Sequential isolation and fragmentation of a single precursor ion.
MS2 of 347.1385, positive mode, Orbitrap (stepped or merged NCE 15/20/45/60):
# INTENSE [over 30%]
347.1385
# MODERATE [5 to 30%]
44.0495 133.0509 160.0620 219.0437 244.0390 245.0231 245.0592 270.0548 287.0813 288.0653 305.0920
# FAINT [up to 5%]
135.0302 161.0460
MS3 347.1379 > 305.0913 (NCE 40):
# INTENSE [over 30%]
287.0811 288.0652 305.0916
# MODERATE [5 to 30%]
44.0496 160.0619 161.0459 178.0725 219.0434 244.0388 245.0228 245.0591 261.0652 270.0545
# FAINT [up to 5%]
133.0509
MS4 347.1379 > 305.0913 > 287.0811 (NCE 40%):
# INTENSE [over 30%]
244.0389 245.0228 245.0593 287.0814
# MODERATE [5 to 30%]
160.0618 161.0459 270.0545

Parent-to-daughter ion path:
C16H20ClN6O+ -(C3H6)-> C13H14ClN6O+ -(H2O)-> C13H12ClN6+
Give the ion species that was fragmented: [M+H]+
What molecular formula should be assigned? C16H19ClN6O
Annotated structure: CC(C)n1cnc2c(Nc3cccc(Cl)c3)nc(NCCO)nc21
